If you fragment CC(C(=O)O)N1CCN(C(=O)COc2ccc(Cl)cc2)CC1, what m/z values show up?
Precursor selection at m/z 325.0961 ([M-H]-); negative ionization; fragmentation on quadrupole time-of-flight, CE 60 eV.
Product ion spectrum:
126.995 999
111.056 63
91.018 120
Collision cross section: 192.2
